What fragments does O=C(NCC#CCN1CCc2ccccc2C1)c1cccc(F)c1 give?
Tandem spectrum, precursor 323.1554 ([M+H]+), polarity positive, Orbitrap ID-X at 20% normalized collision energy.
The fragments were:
(123.0242 : 11), (132.0809 : 3), (134.0965 : 19), (184.1122 : 23), (190.0663 : 100)
(200.1070 : 2), (294.1292 : 3), (323.1557 : 72)
